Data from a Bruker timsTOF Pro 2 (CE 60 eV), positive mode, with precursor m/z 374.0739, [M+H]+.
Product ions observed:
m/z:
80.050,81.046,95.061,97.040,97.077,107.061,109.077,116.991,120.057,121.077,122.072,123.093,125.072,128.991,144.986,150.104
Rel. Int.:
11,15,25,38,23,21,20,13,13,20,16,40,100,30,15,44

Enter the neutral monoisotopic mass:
373.0663
Ion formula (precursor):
C15H18ClFN3O3S+
Annotate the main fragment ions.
122.072 C6H8N3+; 107.061 C6H7N2+; 97.077 C5H9N2+
Which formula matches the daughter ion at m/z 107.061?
C6H7N2+
What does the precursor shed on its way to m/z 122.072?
C9H10ClFO3S
What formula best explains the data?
C15H17ClFN3O3S
How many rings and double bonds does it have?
8
What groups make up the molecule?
sulfonamide; benzene ring; morpholine; pyrazole; aryl fluoride; aryl chloride
Annotation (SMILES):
c1(S(=O)(=O)N2CCOC(c3cnn(CC)c3)C2)c(F)cccc1Cl
Proper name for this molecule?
4-(2-chloro-6-fluorobenzenesulfonyl)-2-(1-ethyl-1H-pyrazol-4-yl)morpholine
